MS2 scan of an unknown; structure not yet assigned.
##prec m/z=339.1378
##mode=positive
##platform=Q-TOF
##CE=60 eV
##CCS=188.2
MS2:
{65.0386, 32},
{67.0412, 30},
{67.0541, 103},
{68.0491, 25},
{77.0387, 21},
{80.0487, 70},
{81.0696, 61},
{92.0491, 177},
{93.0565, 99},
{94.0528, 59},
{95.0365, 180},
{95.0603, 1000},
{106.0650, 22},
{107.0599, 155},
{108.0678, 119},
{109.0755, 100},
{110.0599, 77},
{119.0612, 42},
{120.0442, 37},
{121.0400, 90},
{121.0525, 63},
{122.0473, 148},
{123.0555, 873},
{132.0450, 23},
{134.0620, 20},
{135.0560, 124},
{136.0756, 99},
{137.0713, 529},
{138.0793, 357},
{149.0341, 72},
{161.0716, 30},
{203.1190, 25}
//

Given [M+H]+, one obtains M = 339.1378 - 1.0073 = 338.1305 Da.
The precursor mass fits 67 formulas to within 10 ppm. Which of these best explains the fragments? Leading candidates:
C14H16F2N6O2 +0.7 ppm, 100%
C16H22N2O4S +1.5 ppm, 100%
C9H17ClF2N10 +3.2 ppm, 100%
C17H15FN6O +4.1 ppm, 100%
Fragment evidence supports C16H22N2O4S and C14H16F2N6O2 equally; accepted formula C16H22N2O4S at +1.5 ppm with RDBE 7.
Given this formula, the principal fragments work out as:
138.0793 C7H10N2O+, loss of C9H13O3S
137.0713 C7H9N2O+, loss of C9H14O3S
107.0599 C6H7N2+, loss of C10H16O4S
95.0365 C5H5NO+, loss of C11H18NO3S
92.0491 C6H6N+, loss of C10H17NO4S
Candidate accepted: CCS(=O)(=O)Nc1ccc(NC(=O)CC2C=CCC2)cc1OC, C16H22N2O4S.
